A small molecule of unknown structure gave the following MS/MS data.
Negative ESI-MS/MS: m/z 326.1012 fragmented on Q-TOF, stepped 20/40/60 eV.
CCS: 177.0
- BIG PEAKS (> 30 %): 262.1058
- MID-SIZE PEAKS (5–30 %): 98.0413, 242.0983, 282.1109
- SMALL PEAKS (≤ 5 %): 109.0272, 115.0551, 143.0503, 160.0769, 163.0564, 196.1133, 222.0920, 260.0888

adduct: [M-H]-
precursor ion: C16H15F3NO3-
neutral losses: CO2 (carbon dioxide) to 282.1109
formula: C16H16F3NO3
rdbe: 8
smiles: FC(F)(F)C1(C(=O)O)CCN(C(=O)c2ccc3c(c2)CCC3)C1
name: 1-(2,3-dihydro-1H-indene-5-carbonyl)-3-(trifluoromethyl)pyrrolidine-3-carboxylic acid
